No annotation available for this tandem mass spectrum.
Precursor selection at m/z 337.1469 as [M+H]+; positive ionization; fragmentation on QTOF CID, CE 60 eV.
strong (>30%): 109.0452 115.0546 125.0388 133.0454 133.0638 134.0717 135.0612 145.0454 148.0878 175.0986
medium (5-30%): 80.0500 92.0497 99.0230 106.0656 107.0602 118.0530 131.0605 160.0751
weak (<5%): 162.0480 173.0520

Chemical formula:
C19H17FN4O
Structure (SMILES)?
Cn1cnnc1-c1ccccc1NC(=O)C1CC1c1cccc(F)c1
